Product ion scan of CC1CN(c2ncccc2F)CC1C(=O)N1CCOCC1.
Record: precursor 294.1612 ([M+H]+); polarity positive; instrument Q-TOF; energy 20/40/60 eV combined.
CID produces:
96.0250 14 (C5H3FN+) / 113.0515 4 (C5H6FN2+) / 123.0359 4 (C6H4FN2+) / 125.0515 15 (C6H6FN2+) / 137.0523 5 (C7H6FN2+) /
162.0708 8 (C10H9FN+) / 164.0749 4 (C9H9FN2+) / 169.0763 4 (C11H9N2+) / 174.0593 5 (C10H7FN2+) / 179.0983 26 (C10H12FN2+) /
189.0827 42 (C11H10FN2+) / 207.0934 100 (C11H12FN2O+) / 294.1621 99 (C15H21FN3O2+)
CCS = 164.5
